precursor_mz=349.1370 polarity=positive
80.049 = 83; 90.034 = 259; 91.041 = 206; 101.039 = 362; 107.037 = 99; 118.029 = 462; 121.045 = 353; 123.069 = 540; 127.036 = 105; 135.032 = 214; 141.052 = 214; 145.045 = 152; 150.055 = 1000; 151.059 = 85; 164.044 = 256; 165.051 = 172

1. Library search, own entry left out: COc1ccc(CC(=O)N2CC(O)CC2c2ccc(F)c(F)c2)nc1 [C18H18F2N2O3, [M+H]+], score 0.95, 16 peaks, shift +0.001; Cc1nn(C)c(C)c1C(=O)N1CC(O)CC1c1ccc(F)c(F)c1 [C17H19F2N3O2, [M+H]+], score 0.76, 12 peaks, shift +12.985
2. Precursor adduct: [M+H]+
3. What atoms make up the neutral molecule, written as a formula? C18H18F2N2O3
4. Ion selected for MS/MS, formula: C18H19F2N2O3+
5. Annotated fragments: 150.055 C8H8NO2+; 118.029 C7H4NO+; 101.039 C8H5+
6. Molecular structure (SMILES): c1cc(CC(=O)N2CC(O)CC2c2cc(F)ccc2F)ncc1OC
7. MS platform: Bruker timsTOF Pro 2
8. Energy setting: 60 eV
